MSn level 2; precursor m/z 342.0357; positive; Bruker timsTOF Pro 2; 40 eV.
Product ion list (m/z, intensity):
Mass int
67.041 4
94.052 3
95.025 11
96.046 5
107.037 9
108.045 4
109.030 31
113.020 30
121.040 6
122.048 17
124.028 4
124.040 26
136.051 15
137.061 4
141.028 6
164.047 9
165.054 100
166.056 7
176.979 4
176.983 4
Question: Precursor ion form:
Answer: [M+H]+
Question: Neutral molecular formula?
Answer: C13H9F2N3O4S
Question: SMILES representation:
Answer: Cc1occc1-c1nnc(NS(=O)(=O)c2cc(F)ccc2F)o1
